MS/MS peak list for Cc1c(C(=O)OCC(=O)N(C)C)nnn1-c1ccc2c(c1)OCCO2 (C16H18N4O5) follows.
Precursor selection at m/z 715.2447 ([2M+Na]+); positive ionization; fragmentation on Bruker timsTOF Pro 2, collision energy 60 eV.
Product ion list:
126.0528 30
176.0705 24
188.0719 28
216.0661 129
244.0728 45
369.1170 999
